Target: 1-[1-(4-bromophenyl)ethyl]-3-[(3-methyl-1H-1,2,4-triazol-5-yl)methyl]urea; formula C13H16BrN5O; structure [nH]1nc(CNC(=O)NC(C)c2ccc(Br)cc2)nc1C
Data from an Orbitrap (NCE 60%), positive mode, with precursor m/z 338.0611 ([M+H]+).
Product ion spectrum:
- intense, > 30 %: 104.062 [C8H8+],114.066
- moderate, 5–30 %: 42.034 [C2H4N+],84.055 [C3H6N3+],96.055 [C4H6N3+],113.082 [C4H9N4+],182.981 [C8H8Br+]
- faint, ≤ 5 %: 55.029 [C2H3N2+],78.046 [C6H6+],103.054 [C8H7+]
